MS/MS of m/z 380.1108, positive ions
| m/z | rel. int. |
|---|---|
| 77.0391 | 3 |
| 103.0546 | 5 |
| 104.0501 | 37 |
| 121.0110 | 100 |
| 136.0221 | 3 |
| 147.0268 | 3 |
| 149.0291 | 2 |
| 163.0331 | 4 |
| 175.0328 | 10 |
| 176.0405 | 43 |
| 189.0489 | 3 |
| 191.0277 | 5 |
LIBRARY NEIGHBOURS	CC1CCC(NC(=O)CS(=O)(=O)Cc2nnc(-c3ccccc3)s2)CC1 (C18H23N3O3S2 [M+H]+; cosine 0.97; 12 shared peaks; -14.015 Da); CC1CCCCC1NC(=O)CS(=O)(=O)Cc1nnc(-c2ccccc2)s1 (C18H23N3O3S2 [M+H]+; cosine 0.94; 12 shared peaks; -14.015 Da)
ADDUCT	[M+H]+
CANDIDATE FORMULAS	C17H21N3O3S2 (+2.9 ppm), C19H22ClNO3S (+6.9 ppm), C11H18ClN7O6 (+7.4 ppm); 130 CHNOPSFCl formulas within 10 ppm
FORMULA	C17H21N3O3S2
PRECURSOR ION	C17H22N3O3S2+
SMILES	O=C(CS(=O)(=O)Cc1nnc(-c2ccccc2)s1)NC1CCCCC1
NAME	N-cyclohexyl-2-[(5-phenyl-1,3,4-thiadiazol-2-yl)methanesulfonyl]acetamide
INSTRUMENT	Bruker timsTOF Pro 2
COLLISION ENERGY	60 eV
CCS	191.7
